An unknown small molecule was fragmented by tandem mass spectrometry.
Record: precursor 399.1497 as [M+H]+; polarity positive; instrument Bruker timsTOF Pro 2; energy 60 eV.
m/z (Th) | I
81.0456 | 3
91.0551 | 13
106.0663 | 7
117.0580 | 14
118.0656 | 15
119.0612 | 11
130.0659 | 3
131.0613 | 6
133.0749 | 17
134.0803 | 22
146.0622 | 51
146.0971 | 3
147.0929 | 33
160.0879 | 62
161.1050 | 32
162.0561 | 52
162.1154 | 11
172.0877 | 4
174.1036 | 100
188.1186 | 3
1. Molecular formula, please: C20H22N4O3S
2. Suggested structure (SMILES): CN1C(=O)Cc2cc(S(=O)(=O)N3C4C=C(c5ccnn5C)CC3CC4)ccc21
